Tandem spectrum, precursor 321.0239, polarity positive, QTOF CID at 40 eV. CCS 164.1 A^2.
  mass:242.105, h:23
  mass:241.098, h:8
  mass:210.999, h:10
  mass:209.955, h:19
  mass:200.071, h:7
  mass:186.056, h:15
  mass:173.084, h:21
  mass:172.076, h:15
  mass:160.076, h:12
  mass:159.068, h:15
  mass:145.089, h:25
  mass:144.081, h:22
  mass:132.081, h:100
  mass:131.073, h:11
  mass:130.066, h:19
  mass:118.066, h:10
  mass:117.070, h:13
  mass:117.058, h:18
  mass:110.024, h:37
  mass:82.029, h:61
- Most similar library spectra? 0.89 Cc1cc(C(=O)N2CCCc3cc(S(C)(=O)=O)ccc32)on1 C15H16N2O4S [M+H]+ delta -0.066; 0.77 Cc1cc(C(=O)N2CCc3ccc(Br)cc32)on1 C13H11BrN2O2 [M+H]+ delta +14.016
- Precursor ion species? [M+H]+
- State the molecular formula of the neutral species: C14H13BrN2O2
- Which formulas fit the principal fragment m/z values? 242.105 C14H14N2O2+; 144.081 C10H10N+; 132.081 C9H10N+; 110.024 C5H4NO2+; 82.029 C4H4NO+
- Annotated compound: 6-bromo-1-(3-methyl-1,2-oxazole-5-carbonyl)-1,2,3,4-tetrahydroquinoline
- Structure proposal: Cc1cc(C(=O)N2CCCc3cc(Br)ccc32)on1
